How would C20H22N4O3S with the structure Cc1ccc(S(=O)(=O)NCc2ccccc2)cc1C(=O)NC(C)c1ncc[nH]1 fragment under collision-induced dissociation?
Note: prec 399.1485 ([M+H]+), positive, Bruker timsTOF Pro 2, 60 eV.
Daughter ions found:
m=95.0607;h=100 "C5H7N2+"
m=91.0546;h=63 "C7H7+"
m=119.0494;h=25 "C8H7O+"
m=165.0700;h=6
m=135.0442;h=5
m=79.0544;h=5 "C6H7+"
m=152.0625;h=5
m=107.0489;h=4
m=117.0342;h=4 "C8H5O+"
m=167.0857;h=3
m=106.0652;h=3 "C7H8N+"
m=106.0415;h=3 "C5H4N3+"
m=134.0603;h=3 "C8H8NO+"
m=65.0389;h=3
m=134.0366;h=3
m=77.0388;h=3 "C6H5+"
CCS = 195.3
